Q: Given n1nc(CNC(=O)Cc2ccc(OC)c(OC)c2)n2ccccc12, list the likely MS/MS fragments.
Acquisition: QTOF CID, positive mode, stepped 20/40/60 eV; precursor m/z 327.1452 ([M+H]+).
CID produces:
[77.039(33); 78.034(165); 93.045(74); 107.049(115); 120.056(624); 132.056(999); 135.044(38); 136.051(26); 147.067(27); 149.082(963); 151.076(471); 327.146(577)]
